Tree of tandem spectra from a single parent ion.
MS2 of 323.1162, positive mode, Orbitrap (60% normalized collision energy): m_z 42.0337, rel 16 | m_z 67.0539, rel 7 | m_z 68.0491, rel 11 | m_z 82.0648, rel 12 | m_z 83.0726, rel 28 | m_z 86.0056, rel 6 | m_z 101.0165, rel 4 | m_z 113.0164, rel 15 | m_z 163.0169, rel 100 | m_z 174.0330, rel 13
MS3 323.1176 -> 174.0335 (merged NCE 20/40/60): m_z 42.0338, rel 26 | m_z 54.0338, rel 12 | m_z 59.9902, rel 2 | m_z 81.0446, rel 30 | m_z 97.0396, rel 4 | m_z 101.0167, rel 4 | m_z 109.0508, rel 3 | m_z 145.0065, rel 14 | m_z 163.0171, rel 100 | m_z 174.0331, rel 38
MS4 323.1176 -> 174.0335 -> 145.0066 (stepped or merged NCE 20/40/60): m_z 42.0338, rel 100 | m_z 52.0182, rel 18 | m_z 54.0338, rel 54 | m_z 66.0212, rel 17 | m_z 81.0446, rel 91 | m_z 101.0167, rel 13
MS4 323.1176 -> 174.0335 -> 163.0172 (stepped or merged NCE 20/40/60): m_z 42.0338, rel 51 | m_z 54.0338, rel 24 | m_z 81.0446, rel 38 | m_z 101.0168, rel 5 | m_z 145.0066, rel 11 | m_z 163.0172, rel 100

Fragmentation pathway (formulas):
C14H19N4O3S+ -(C9H11NO)-> C5H8N3O2S+ -(CH3N)-> C4H5N2O2S+
Adduct: [M+H]+
Formula: C14H18N4O3S
Smiles: Cn1cnc(S(=O)(=O)N2CCCC(Oc3ccncc3)C2)c1
